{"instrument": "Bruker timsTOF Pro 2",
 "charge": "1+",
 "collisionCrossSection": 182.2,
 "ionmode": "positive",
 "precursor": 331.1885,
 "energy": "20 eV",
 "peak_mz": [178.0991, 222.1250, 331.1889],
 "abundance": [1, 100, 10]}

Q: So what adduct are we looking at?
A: [M+H]+
Q: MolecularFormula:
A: C16H22N6O2
Q: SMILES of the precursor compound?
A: C(CNC(=O)c1n[nH]c2c1CC(C)OC2C)n1cnnc1C1CC1
